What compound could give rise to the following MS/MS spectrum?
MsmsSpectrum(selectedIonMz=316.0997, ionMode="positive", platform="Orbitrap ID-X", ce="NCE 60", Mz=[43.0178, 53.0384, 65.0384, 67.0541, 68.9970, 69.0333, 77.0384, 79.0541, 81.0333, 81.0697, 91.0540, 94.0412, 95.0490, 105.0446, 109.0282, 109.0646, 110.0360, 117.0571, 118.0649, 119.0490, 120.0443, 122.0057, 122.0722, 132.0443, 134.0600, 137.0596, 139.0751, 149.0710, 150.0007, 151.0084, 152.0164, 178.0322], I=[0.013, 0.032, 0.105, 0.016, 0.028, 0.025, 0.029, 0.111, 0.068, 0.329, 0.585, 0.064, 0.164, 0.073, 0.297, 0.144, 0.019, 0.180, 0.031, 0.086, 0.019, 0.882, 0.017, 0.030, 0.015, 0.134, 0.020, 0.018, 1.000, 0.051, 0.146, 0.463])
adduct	[M+H]+
precursor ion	C17H18NO3S+
formula	C17H17NO3S
groups	thioether, benzene ring
smiles	c1(OCC)ccc(OCCSc2nc3ccccc3o2)cc1
